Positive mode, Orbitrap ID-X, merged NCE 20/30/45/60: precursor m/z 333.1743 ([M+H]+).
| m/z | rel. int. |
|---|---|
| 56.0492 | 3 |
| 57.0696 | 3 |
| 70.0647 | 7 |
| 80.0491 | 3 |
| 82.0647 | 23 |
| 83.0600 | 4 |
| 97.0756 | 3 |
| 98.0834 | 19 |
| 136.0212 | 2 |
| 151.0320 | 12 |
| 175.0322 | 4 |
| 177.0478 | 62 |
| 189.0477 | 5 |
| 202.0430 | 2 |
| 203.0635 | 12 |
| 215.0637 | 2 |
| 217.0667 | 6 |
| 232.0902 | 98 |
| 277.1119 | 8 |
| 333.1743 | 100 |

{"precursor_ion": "C17H25N4OS+", "formula": "C17H24N4OS", "groups": "amide, tertiary amine, aniline nitrogen, benzene ring, piperazine", "smiles": "N(C(=O)CN1CCN(c2nsc3ccccc23)CC1)C(C)(C)C"}
